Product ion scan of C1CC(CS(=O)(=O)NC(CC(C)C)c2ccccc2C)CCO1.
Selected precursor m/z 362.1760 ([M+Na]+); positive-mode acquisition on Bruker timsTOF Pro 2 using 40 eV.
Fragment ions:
m/z | Abund | label
:--- | :--- | :---
105.070 | 1000 | C8H9+
77.040 | 68 | C6H5+
79.052 | 52 | 
91.059 | 43 | C4H11S+
99.081 | 41 | C6H11O+
176.067 | 41 | 
119.089 | 37 | 
211.123 | 35 | 
161.049 | 24 | 
Ion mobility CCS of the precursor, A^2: 189.0
